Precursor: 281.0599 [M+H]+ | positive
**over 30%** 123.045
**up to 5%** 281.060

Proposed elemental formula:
C12H12N2O4S
What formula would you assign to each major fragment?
123.045 C7H7O2+
Proposed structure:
o1c(C)cc(C(=O)NCc2nc(C(=O)O)cs2)c1C
Which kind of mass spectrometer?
Bruker timsTOF Pro 2
Energy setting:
20 eV
Collision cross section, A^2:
163.2
